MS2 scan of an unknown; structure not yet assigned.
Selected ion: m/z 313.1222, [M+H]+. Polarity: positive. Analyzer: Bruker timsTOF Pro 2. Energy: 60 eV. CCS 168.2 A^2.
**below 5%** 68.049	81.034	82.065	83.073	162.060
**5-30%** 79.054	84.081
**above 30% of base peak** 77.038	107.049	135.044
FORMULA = C14H20N2O4S
SMILES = Cc1ccc(C(=O)NCC2CCN(S(C)(=O)=O)C2)c(O)c1
